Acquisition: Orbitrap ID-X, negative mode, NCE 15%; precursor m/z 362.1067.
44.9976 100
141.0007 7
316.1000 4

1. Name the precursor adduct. [M+HCOO]-
2. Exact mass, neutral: 317.1086
3. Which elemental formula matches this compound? C17H19NO3S
4. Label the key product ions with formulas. 316.1000 C17H18NO3S-
5. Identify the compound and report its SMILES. O=C(CCCS(=O)(=O)c1ccccc1)NCc1ccccc1
